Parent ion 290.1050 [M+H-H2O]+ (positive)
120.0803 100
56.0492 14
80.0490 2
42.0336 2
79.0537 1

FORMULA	C15H18ClN3O2
PRECURSOR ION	C15H17ClN3O+
SMILES	Cn1cccc1C(O)CCNC(=O)Nc1ccccc1Cl
INSTRUMENT	Orbitrap ID-X
COLLISION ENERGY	NCE 30%
